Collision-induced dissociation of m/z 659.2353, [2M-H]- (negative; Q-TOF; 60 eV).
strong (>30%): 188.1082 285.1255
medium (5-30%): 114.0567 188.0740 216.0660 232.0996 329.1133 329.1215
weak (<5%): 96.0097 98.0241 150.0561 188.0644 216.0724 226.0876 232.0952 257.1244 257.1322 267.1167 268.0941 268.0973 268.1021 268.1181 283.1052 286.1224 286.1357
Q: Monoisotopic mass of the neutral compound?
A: 330.1216
Q: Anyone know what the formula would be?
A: C17H18N2O5
Q: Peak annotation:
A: 329.1133 C17H17N2O5-, 285.1255 C16H17N2O3-, 188.1082 C12H14NO-
Q: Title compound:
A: 1-{4-[(2,5-dioxopyrrolidin-3-yl)methyl]benzoyl}pyrrolidine-2-carboxylic acid
Q: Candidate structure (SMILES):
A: C1CC(C(=O)O)N(C(=O)c2ccc(CC3CC(=O)NC3=O)cc2)C1
